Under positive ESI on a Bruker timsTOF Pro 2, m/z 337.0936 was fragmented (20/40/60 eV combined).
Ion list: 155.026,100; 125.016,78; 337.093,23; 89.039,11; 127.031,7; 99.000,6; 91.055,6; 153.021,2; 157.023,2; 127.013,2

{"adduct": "[M+H]+", "formula": "C14H16ClF3N2O2", "smiles": "COc1ccc(Cl)cc1CN1CC(C(N)=O)C(C(F)(F)F)C1"}
